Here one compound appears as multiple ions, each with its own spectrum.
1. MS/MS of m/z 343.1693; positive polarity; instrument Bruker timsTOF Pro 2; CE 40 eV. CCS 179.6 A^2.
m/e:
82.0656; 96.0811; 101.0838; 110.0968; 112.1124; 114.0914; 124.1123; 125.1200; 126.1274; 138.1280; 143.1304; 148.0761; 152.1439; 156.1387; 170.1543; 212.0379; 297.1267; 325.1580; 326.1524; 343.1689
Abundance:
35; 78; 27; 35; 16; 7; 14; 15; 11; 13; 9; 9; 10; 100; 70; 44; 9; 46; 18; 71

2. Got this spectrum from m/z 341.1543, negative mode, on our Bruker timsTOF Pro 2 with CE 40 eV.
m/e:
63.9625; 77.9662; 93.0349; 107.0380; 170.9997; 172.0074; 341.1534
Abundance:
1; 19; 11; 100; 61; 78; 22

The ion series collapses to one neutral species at 342.1620 from 343.1693 as [M+H]+; 342.1616 from 341.1543 as [M-H]-.
Question: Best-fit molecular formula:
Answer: C16H26N2O4S
Question: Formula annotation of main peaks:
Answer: from the [M+H]+ precursor, 325.1580 C16H25N2O3S+; 212.0379 C9H10NO3S+; 170.1543 C10H20NO+; 156.1387 C9H18NO+; 96.0811 C6H10N+
Question: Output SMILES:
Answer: CCCC1(CO)CCN(CCOc2ccc(S(N)(=O)=O)cc2)C1
